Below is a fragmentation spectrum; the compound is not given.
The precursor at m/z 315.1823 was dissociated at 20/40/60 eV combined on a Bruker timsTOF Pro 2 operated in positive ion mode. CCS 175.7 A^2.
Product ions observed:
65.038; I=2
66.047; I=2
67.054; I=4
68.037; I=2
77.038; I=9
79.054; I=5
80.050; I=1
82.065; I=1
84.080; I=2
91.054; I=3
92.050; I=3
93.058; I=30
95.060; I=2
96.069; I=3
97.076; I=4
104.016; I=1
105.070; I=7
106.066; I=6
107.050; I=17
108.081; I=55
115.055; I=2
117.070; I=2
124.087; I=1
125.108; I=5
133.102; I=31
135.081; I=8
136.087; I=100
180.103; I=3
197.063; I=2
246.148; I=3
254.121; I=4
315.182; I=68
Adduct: [M+H]+
Neutral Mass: 314.1743
Precursor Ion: C17H23N4O2+
Fragments: 136.087 C7H10N3+, 108.081 C7H10N+, 93.058 C6H7N+
Diagnostic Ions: 107.050 = hydroxybenzyl; 91.054 = benzyl/tropylium; 77.038 = phenyl
Formula: C17H22N4O2
Rdbe: 9
Groups: amide; benzene ring
Smiles: CCOc1ccc(CC(=O)NC2CCc3nnn(C)c3C2)cc1
